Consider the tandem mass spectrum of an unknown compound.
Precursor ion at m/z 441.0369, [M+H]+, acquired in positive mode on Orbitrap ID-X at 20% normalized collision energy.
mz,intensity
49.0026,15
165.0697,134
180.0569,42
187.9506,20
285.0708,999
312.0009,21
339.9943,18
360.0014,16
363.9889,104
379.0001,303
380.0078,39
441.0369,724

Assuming [M+H]+, subtracting the adduct gives 441.0369 - 1.0073 = 440.0296 Da for the neutral.
Allowing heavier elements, C17H15BrF2N4O3 fits at +0.1 ppm (RDBE 11).
Peak-by-peak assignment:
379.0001 C15H10BrF2N4O+, loss of C2H6O2
363.9889 C15H9BrF2N3O+, loss of C2H7NO2
180.0569 C8H7FN3O+, loss of C9H9BrFNO2
Final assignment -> Binimetinib, C17H15BrF2N4O3, Cn1cnc2c(F)c(Nc3ccc(Br)cc3F)c(C(=O)NOCCO)cc21
